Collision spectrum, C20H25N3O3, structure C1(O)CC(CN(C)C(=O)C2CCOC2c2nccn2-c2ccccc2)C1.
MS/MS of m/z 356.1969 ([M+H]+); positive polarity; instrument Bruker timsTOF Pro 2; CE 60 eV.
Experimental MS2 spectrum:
#1 173.072 | 999 (C10H9N2O+)
#2 145.076 | 464 (C9H9N2+)
#3 182.084 | 266 (C12H10N2+)
#4 195.093 | 249 (C13H11N2+)
#5 183.092 | 237 (C12H11N2+)
#6 171.056 | 227 (C10H7N2O+)
#7 91.055 | 154
#8 118.066 | 152 (C8H8N+)
#9 157.076 | 150 (C10H9N2+)
#10 97.028 | 135 (C5H5O2+)
#11 67.054 | 118 (C5H7+)
#12 181.076 | 111 (C12H9N2+)
#13 197.107 | 107 (C13H13N2+)
#14 116.050 | 93 (C8H6N+)
#15 69.034 | 92 (C4H5O+)
#16 241.098 | 73 (C14H13N2O2+)
